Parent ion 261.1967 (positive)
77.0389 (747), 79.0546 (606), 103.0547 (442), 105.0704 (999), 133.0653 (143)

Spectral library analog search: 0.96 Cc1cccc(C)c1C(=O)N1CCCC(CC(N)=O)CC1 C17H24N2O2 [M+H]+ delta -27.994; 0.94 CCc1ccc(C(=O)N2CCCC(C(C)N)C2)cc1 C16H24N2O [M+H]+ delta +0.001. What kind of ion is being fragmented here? [M+H]+. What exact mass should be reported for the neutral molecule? 260.1889. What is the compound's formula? C16H24N2O. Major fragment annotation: 133.0653 C9H9O+; 105.0704 C8H9+; 103.0547 C8H7+; 79.0546 C6H7+; 77.0389 C6H5+. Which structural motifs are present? amide; secondary amine; benzene ring; piperidine. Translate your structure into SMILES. O=C(c1ccc(C)cc1C)N1CCCC(CNC)C1. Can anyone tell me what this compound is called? {[1-(2,4-dimethylbenzoyl)piperidin-3-yl]methyl}(methyl)amine. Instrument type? Bruker timsTOF Pro 2. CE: 60 eV. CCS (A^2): 163.4.
